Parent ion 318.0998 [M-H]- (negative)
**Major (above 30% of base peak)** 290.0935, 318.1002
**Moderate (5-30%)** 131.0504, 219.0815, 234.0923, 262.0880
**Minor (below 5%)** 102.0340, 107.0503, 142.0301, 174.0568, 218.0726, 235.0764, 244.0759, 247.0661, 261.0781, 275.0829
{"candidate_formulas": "C17H13N5O2 (+0.5 ppm), C12H13F4N5O (+4.6 ppm), C11H21ClF3N3S (-8.2 ppm); 50 CHNOPSFCl formulas within 10 ppm", "formula": "C17H13N5O2", "fragments": "235.0764 C16H11O2-, 234.0923 C16H12NO-, 142.0301 C9H4NO-, 131.0504 C9H7O-", "groups": "amide; benzene ring; furan", "smiles": "Cc1cccc2cc(C(=O)Nc3cccc(-c4nnn[nH]4)c3)oc12", "name": "7-methyl-N-[3-(1H-1,2,3,4-tetrazol-5-yl)phenyl]-1-benzofuran-2-carboxamide", "instrument": "Bruker timsTOF Pro 2", "collision_energy": "20/40/60 eV combined", "ccs": "186.4"}
